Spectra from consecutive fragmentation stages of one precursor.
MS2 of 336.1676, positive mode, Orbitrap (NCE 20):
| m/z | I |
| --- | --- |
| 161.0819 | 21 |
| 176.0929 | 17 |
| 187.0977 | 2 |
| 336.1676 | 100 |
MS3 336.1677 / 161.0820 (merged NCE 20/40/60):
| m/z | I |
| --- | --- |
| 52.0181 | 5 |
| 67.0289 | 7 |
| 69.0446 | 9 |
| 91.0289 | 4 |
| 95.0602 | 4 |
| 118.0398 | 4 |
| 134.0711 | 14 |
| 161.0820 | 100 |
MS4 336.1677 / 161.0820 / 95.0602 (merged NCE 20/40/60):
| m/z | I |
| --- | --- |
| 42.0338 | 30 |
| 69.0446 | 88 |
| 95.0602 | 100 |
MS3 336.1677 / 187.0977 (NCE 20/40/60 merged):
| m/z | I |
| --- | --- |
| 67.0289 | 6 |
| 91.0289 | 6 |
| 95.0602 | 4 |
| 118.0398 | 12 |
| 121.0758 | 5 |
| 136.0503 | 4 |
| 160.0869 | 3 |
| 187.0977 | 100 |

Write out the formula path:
C16H18N9+, minus C8H9N5 gives C8H9N4+
C16H18N9+, minus C6H7N5 gives C10H11N4+
adduct	[M+H]+
formula	C16H17N9
smiles	C1CN(c2ccn3nccc3n2)CCN1c1ncnc2c1ncn2C
